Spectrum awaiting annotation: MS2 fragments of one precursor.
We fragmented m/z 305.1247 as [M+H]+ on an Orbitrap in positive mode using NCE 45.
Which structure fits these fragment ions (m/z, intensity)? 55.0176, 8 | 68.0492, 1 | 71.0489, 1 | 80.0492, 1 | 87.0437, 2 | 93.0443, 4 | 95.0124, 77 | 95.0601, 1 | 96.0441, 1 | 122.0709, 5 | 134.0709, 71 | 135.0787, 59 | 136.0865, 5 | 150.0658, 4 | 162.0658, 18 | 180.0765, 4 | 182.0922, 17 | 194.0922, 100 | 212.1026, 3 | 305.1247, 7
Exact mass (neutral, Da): 304.1172. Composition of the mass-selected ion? C14H17N4O4+. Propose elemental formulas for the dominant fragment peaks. 194.0922 C9H12N3O2+; 134.0709 C7H8N3+; 95.0124 C5H3O2+. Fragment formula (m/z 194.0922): C9H12N3O2+. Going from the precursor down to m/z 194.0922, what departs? C5H5NO2. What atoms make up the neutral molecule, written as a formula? C14H16N4O4. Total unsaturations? 9. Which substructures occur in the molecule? ester, amide, methoxy, furan. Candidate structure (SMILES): COC(=O)C1CCc2nnc(CNC(=O)c3ccco3)n2C1.
